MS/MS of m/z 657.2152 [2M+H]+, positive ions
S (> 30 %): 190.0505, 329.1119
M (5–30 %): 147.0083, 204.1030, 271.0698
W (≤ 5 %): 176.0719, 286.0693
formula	C15H15F3N2O3
smiles	C=CCN(CC(F)(F)F)C(=O)c1ccc2c(c1)C(=O)NCCO2
instrument	Bruker timsTOF Pro 2
collision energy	60 eV
ccs	235.4
